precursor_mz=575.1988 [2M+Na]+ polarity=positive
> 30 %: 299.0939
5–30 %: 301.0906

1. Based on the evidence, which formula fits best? C13H16N4OS
2. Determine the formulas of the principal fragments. 299.0939 C13H16N4NaOS+
3. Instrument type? Bruker timsTOF Pro 2
4. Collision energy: 40 eV
5. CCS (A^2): 235.4
